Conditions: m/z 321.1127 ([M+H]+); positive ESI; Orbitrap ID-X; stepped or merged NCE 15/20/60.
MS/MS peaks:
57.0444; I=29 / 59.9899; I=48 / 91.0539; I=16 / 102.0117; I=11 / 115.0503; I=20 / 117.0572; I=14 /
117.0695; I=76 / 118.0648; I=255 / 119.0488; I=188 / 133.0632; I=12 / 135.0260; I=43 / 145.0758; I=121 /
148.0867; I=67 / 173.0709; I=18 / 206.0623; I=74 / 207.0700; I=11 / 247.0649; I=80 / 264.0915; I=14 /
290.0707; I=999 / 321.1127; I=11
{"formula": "C13H16N6O2S", "smiles": "CNC(=O)NC(=O)CSc1nnc(-c2ccc(C)cc2)n1N"}
